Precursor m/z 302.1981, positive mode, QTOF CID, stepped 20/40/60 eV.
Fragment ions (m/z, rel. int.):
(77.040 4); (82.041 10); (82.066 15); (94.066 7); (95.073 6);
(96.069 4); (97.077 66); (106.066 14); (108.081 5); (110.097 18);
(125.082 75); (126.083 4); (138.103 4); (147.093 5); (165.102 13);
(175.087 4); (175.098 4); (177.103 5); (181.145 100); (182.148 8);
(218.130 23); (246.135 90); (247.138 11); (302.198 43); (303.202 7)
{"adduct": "[M+H]+", "formula": "C16H23N5O", "smiles": "CC(C)(C)n1cc(CN(C)CC(=O)Nc2ccccc2)nn1", "name": "2-{[(1-tert-butyl-1H-1,2,3-triazol-4-yl)methyl](methyl)amino}-N-phenylacetamide"}
